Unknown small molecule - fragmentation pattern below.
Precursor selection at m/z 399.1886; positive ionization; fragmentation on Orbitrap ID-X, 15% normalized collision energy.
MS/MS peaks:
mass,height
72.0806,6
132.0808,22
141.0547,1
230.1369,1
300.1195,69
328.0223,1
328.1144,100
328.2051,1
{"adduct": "[M+H]+", "formula": "C23H24F2N2O2", "smiles": "C1(C(=O)N2CCCC2)Cc2ccccc2CN1C(=O)Cc1ccc(C(F)F)cc1"}
